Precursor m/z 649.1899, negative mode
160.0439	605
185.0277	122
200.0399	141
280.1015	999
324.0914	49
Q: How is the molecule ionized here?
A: [2M-H]-
Q: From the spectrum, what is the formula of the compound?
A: C15H19NO5S
Q: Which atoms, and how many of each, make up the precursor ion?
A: C30H37N2O10S2-
Q: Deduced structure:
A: C(=O)(O)c1cc(COC)cc(S(=O)(=O)N2CC=C(C)CC2)c1
Q: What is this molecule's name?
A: 3-(methoxymethyl)-5-[(4-methyl-1,2,3,6-tetrahydropyridin-1-yl)sulfonyl]benzoic acid
Q: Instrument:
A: Bruker timsTOF Pro 2
Q: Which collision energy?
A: 60 eV
Q: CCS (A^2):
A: 242.1
